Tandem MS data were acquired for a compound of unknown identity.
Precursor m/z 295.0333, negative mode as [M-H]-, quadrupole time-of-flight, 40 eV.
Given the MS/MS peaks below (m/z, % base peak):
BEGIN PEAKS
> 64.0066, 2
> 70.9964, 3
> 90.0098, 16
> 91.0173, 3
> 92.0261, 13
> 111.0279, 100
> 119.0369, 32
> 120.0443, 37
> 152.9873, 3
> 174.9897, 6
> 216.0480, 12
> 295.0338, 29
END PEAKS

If [M-H]- is correct, the neutral compound is 295.0333 + 1.0073 = 296.0406 Da.
Within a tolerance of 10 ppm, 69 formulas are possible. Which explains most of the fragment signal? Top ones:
C11H12N4O2S2 +1.4 ppm, 100%
C7H8F3N6O2P +2.5 ppm, 100%
C8H13FN4O3S2 -2.5 ppm, 100%
C9H17N2O3PS2 -4.2 ppm, 100%
Parsimony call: C11H12N4O2S2 (+1.4 ppm, RDBE 8) beats C7H8F3N6O2P, which covers the fragments equally but needs more heteroatom kinds.
Proposed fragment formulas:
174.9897 C6H7O2S2-, loss of C5H4N4
152.9873 C4HN4OS-, loss of C7H10OS
119.0369 C5H3N4-, loss of C6H8O2S2
111.0279 C6H7S-, loss of C5H4N4O2S
92.0261 C4H2N3-, loss of C7H9NO2S2
90.0098 C4N3-, loss of C7H11NO2S2
These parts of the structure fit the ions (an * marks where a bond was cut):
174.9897 *S(=O)(=O)c1cc(C)c(C)s1
119.0369 *Nc1c(C#N)cnn1C
111.0279 *c1cc(C)c(C)s1
92.0261 *c1c(C#N)cnn1*
Formula C11H12N4O2S2 - structure Cc1cc(S(=O)(=O)Nc2c(C#N)cnn2C)sc1C.
